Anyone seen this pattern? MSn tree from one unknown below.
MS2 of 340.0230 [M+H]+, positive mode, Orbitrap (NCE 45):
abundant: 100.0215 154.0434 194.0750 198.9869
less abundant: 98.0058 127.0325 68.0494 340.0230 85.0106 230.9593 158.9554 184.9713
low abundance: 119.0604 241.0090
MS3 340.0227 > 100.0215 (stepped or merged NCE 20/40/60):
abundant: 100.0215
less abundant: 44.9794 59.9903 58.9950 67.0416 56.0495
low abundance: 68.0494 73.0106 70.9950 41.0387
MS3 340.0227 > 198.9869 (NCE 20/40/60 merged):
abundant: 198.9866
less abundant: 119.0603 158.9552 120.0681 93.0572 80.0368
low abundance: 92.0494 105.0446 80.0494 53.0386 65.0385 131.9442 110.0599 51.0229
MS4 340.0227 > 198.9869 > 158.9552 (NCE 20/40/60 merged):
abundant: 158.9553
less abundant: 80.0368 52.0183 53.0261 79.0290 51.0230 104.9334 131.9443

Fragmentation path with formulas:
C12H15BrN5S+ -(C5H7N3S)-> C7H8BrN2+ -(C3H4)-> C4H4BrN2+
Proposed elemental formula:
C12H14BrN5S
Best-matching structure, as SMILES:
n1c(C2CC2)nsc1N1CC(Cn2cc(Br)cn2)C1
